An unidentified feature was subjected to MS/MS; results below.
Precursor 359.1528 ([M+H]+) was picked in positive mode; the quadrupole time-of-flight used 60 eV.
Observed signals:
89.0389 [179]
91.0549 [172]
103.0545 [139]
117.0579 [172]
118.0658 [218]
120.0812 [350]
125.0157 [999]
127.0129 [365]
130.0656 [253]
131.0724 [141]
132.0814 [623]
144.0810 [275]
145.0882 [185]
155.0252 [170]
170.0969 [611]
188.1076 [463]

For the [M+H]+ case the neutral comes to 359.1528 - 1.0073 = 358.1455 Da.
Note: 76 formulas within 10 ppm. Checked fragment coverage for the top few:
C13H23ClN8S +0.1 ppm, 90%
C15H20F2N4O4 +0.7 ppm, 90%
C20H23ClN2O2 +2.0 ppm, 90%
C19H23N2O3P +2.5 ppm, 90%
Fragments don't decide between C20H23ClN2O2 and C13H23ClN8S here. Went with C20H23ClN2O2 (+2.0 ppm, RDBE 10).
Breaking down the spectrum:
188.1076 C12H14NO+, loss of C8H10ClNO
170.0969 C12H12N+, loss of C8H12ClNO2
132.0814 C9H10N+, loss of C11H14ClNO2
125.0157 C7H6Cl+, loss of C13H18N2O2; chlorobenzyl
120.0812 C8H10N+, loss of C12H14ClNO2
Substructure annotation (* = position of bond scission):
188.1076 *C(C)c1cccc(N2CCCC2=O)c1
132.0814 *CNC(C)c1cccc(*)c1
125.0157 *Cc1c(*)cccc1Cl
120.0812 *NC(C)c1cccc(*)c1
Correct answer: COc1cccc(Cl)c1CNC(C)c1cccc(N2CCCC2=O)c1 with formula C20H23ClN2O2
